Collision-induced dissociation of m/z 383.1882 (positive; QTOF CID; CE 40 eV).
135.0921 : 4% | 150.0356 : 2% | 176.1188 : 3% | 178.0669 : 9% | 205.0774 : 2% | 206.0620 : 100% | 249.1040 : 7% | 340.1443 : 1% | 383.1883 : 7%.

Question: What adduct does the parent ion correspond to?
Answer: [M+H]+
Question: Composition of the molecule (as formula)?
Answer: C21H23FN4O2
Question: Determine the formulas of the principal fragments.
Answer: 249.1040 C13H14FN2O2+; 206.0620 C11H9FNO2+; 178.0669 C10H9FNO+; 135.0921 C8H11N2+
Question: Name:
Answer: 1-{4-fluoro-3-[4-(4-methylpyridin-2-yl)piperazine-1-carbonyl]phenyl}pyrrolidin-2-one
Question: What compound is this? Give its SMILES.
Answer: Cc1ccnc(N2CCN(C(=O)c3cc(N4CCCC4=O)ccc3F)CC2)c1
